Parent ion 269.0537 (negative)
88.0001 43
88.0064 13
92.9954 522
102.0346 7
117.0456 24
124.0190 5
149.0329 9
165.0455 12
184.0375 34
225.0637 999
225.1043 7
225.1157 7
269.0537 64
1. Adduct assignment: [M-H]-
2. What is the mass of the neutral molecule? 270.0616
3. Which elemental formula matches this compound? C12H9F3N2O2
4. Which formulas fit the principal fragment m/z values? 225.0637 C11H8F3N2-
5. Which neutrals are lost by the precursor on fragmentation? CO2 (carbon dioxide) to 225.0637
6. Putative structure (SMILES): Cc1nn(-c2ccccc2)c(C(F)(F)F)c1C(=O)O
7. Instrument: Orbitrap ID-X
8. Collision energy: merged NCE 15/20/60
